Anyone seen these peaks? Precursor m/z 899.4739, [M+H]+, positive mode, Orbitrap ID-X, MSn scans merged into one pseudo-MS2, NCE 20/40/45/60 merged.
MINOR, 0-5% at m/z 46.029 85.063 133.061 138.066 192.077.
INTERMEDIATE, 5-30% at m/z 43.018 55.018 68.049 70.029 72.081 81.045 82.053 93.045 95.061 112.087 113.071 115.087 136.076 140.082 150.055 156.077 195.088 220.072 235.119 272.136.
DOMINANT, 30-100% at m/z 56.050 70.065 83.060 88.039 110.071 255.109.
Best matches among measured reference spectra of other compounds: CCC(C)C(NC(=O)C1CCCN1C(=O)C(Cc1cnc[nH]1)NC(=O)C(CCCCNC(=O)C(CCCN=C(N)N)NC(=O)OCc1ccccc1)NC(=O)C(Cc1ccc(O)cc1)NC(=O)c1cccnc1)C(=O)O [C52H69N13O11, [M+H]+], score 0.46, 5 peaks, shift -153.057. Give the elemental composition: C41H62N12O11. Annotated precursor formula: C41H63N12O11+. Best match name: Angiotensin (1-7). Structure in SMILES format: NC(N)=NCCCC(NC(=O)C(N)CC(=O)O)C(=O)NC(C(=O)NC(Cc1ccc(O)cc1)C(=O)NC(C(=O)NC(Cc1cnc[nH]1)C(=O)N1CCCC1C(=O)O)C(C)CC)C(C)C.
